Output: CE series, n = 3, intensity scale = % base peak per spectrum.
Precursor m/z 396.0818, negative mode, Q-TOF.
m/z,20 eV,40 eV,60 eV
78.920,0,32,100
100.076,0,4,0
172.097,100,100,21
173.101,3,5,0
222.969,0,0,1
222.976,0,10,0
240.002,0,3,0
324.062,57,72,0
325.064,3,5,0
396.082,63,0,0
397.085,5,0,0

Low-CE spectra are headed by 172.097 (C8H14NO3-); high-CE spectra are headed by 78.920 (Br-).
1. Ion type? [M-H]-
2. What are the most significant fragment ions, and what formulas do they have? 324.062 C15H19BrNO2-; 222.976 C10H8BrO-; 172.097 C8H14NO3-; 78.920 Br-
3. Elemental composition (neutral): C18H24BrNO4
4. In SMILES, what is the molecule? Cc1cc(CCC(=O)N(CCC(=O)O)C2CCOCC2)ccc1Br
